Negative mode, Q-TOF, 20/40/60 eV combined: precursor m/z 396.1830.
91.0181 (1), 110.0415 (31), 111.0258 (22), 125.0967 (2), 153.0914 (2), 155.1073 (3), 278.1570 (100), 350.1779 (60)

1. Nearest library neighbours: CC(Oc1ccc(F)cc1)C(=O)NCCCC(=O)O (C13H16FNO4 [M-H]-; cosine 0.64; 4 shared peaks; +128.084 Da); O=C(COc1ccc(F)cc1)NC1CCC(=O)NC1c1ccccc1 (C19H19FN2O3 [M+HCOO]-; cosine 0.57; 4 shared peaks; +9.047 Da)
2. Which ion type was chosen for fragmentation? [M+HCOO]-
3. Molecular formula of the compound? C19H26FNO4
4. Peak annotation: 350.1779 C19H25FNO4-; 278.1570 C16H21FNO2-; 111.0258 C6H4FO-
5. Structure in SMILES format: CC(Oc1cccc(F)c1)C(=O)NCC1CCC2(CCOCC2)C1O
6. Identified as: rac-2-(3-fluorophenoxy)-N-{[(1R,2S)-1-hydroxy-8-oxaspiro[4.5]decan-2-yl]methyl}propanamide
